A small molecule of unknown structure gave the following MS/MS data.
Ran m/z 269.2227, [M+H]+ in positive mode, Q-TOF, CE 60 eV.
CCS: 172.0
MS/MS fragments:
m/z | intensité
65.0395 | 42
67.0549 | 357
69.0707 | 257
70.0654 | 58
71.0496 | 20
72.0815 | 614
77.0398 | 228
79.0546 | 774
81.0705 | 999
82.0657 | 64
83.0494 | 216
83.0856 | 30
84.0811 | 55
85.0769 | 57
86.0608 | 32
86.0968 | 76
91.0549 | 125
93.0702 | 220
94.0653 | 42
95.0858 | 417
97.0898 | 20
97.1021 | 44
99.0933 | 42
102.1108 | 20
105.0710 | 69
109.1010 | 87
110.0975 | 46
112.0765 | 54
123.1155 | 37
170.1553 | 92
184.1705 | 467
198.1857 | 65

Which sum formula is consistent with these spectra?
C15H28N2O2
Best-matching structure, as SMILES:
CC1C(=O)N(C)CCN1CCCCC1CCOCC1
